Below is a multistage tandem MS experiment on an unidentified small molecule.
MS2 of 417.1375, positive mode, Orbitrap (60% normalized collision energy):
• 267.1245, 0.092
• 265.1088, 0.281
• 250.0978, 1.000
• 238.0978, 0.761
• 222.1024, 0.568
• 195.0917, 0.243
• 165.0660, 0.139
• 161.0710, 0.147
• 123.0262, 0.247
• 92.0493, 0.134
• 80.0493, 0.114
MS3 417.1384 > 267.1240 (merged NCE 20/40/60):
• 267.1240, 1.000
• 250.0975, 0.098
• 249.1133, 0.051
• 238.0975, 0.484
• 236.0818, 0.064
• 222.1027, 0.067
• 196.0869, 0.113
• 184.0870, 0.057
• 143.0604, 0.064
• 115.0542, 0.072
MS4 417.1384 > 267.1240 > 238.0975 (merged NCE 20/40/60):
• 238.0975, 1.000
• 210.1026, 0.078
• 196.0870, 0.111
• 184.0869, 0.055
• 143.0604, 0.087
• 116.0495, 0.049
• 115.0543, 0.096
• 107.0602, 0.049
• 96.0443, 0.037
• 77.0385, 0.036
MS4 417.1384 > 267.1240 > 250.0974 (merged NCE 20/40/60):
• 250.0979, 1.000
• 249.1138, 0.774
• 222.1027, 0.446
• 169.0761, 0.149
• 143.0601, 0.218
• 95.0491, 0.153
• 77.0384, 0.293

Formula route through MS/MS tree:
C23H21N4O2S+ -(C8H6OS)-> C15H15N4O+ -(CH3N)-> C14H12N3O+
C23H21N4O2S+ -(C8H6OS)-> C15H15N4O+ -(H3N)-> C15H12N3O+
- What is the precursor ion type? [M+H]+
- Best-fit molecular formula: C23H20N4O2S
- Deduced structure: O=C(CSc1ccccc1)N1CCc2nc3cc(-c4ccccc4)[nH]n3c(=O)c2C1
